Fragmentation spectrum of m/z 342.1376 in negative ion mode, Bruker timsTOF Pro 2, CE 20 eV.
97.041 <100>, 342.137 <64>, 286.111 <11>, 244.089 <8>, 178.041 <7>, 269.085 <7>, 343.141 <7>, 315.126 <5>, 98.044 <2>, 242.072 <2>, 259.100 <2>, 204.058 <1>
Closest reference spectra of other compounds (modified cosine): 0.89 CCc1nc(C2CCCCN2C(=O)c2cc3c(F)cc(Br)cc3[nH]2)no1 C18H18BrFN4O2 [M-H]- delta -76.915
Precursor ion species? [M-H]-
Candidate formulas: C18H22N3O2P (-0.3 ppm), C17H18FN5O2 (+1.2 ppm), C14H19F2N5O3 (-2.1 ppm), C12H19ClFN9 (+3.7 ppm); 48 CHNOPSFCl formulas within 10 ppm
Neutral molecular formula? C17H18FN5O2
The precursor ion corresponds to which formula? C17H17FN5O2-
Determine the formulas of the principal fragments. 315.126 C16H16FN4O2-; 286.111 C14H13FN5O-; 244.089 C13H11FN3O-; 97.041 C4H5N2O-
Does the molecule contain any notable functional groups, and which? amide; benzene ring; piperidine; imidazole; aryl fluoride
Translate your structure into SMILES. CCc1nc(C2CCCCN2C(=O)c2cc(F)cc3[nH]cnc23)no1
